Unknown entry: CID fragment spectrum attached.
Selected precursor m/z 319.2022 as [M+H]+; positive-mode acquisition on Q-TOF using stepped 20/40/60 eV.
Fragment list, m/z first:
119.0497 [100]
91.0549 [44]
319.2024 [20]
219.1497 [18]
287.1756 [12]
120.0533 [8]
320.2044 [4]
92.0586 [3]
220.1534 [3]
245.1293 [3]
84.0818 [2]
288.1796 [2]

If [M+H]+ is correct, the neutral compound is 319.2022 - 1.0073 = 318.1949 Da.
17 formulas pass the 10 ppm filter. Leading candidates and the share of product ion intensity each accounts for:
C11H26N8OS -0.3 ppm, 29%
C18H26N2O3 +1.8 ppm, 95%
C12H27N6O2P +5.1 ppm, 40%
C11H23FN8O2 +6.7 ppm, 40%
Fragment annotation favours C18H26N2O3, with a +1.8 ppm error and RDBE of 7.
Main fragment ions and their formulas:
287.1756 C17H23N2O2+, loss of methanol (CH4O)
219.1497 C13H19N2O+, loss of C5H8O2
119.0497 C8H7O+, loss of C10H20N2O2
91.0549 C7H7+, loss of C11H20N2O3
Portions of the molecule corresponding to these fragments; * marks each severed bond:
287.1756 *C(C)CC(=O)N1CCC(NC(=O)c2ccccc2C)CC1
219.1497 *N1CCC(NC(=O)c2ccccc2C)CC1
119.0497 *C(=O)c1ccccc1C
91.0549 *c1ccccc1C
We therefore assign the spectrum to COC(C)CC(=O)N1CCC(NC(=O)c2ccccc2C)CC1, a compound of formula C18H26N2O3.
Configuration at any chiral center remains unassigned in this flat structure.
